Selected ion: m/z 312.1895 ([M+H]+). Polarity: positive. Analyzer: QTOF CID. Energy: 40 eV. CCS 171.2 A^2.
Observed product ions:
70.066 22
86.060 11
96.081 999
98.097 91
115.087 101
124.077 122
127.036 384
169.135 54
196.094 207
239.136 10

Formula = C16H23F2N3O
Rdbe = 6
Groups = amide; secondary amine; tertiary amine; benzene ring; piperidine; aryl fluoride
Smiles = CN(C)C(=O)CN1CCC(NCc2ccc(F)cc2F)CC1
